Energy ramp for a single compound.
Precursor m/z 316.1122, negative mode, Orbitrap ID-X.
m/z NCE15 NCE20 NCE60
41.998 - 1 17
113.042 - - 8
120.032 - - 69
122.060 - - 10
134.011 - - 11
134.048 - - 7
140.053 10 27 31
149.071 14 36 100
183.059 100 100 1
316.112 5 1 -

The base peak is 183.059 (C8H11N2OS-) when the collision energy is low and 149.071 (C8H9N2O-) when it is high.
How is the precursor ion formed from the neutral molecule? [M-H]-. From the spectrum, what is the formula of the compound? C16H19N3O2S. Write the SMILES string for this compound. CCc1c(C)sc(NC(=O)Nc2ccc(C)cc2)c1C(N)=O.
